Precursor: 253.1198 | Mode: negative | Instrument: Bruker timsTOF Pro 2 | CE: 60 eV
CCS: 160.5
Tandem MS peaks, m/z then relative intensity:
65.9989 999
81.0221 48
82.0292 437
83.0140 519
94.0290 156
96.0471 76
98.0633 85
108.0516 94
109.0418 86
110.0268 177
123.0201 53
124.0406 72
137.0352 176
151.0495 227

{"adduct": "[M-H]-", "formula": "C12H18N2O4", "name": "(2S,3S)-2-[(3,5-dimethyl-1,2-oxazol-4-yl)formamido]-3-methylpentanoic acid", "smiles": "CCC(C)C(NC(=O)c1c(C)noc1C)C(=O)O"}
